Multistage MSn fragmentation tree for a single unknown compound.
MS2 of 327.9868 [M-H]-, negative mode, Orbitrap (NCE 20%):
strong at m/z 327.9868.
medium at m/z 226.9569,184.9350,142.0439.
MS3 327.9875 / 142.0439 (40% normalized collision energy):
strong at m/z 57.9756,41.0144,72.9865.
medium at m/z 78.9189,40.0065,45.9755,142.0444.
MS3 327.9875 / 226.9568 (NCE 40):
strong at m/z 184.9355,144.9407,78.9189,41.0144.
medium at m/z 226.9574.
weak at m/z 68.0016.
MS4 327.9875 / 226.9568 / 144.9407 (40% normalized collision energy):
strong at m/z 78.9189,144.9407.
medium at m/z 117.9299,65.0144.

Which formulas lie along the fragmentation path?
C10H11BrN5OS-, minus C5H3BrN2O gives C5H8N3S-
Give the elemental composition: C10H12BrN5OS. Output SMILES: c1(NC(=O)Cn2cc(Br)cn2)nnc(C(C)C)s1.
